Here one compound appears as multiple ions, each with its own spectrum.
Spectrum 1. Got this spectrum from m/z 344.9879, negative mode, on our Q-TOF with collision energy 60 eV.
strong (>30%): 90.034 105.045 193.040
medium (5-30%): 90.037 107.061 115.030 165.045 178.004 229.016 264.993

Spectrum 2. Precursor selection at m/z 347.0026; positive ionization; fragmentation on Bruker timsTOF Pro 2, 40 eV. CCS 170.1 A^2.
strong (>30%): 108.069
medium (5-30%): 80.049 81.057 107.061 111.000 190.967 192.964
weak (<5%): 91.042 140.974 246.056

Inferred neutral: 345.9952 from 344.9879 as [M-H]-, 345.9953 from 347.0026 as [M+H]+
Q: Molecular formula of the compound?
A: C13H12Cl2N2O3S
Q: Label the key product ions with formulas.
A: from the [M-H]- precursor, 107.061 C6H7N2-; 105.045 C6H5N2-; 90.034 C6H4N-
Q: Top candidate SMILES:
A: COc1c(S(=O)(=O)Nc2ncccc2C)ccc(Cl)c1Cl
